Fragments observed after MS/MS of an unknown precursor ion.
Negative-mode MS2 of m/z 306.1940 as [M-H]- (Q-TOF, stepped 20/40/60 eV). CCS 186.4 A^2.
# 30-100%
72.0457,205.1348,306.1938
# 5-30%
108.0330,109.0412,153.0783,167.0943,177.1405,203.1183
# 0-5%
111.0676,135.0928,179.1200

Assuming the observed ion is [M-H]-, M is 306.1940 + 1.0073 = 307.2013 Da.
My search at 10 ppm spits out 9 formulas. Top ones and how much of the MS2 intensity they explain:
C15H25N5O2 +1.5 ppm, 100%
C10H26ClN9 +4.3 ppm, 96%
C14H29NO6 +5.8 ppm, 42%
C13H24F3N5 +9.4 ppm, 55%
Note: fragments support C15H25N5O2 best. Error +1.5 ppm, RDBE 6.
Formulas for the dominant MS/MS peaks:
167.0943 C7H11N4O-, loss of C8H13NO
153.0783 C6H9N4O-, loss of C9H15NO
109.0412 C5H5N2O-, loss of C10H19N3O
72.0457 C3H6NO-, loss of C12H18N4O
Fragment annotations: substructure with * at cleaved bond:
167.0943 *Cn1cc(CN(C)C(C)=O)nn1
153.0783 *n1cc(CN(C)C(C)=O)nn1
72.0457 *N(C)C(C)=O
Confirmed: CC(=O)N(C)Cc1cn(CC(=O)NC2CCC(C)CC2)nn1 (C15H25N5O2).
Some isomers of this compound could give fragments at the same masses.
